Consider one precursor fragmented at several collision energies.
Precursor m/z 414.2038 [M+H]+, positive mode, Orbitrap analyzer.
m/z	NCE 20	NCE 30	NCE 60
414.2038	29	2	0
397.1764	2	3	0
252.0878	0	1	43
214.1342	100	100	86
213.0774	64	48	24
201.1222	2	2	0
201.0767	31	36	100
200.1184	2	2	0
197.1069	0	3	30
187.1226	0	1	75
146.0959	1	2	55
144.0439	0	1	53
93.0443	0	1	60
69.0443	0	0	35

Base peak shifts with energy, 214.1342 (C13H16N3+) first, then 201.0767 (C10H9N4O+) at the top of the ramp.
Predicted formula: C23H23N7O. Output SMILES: c1c(C)ccc(C)c1-n1ncc(NCc2nnc3n(C)c(=O)c4ccccc4n23)c1C.
